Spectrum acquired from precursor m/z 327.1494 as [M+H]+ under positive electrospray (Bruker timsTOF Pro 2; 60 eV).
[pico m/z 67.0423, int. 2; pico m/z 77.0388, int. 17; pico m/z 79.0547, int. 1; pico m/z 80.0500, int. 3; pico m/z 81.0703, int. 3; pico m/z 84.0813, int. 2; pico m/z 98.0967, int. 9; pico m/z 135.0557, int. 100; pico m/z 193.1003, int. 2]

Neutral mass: 326.1413. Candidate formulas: C14H22N4O3S (+2.6 ppm), C12H24F2N4S2 (+3.3 ppm), C21H23ClO (-5.0 ppm), C13H21F3N2O4 (-9.9 ppm); 43 CHNOPSFCl formulas within 10 ppm. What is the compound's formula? C14H22N4O3S. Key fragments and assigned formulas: 135.0557 C7H7N2O+; 98.0967 C6H12N+; 80.0500 C5H6N+; 77.0388 C6H5+. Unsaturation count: 6. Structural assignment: CS(=O)(=O)NCC1CCCCN1C(=O)c1n[nH]c2c1CCC2. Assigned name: N-[(1-{1H,4H,5H,6H-cyclopenta[c]pyrazole-3-carbonyl}piperidin-2-yl)methyl]methanesulfonamide.
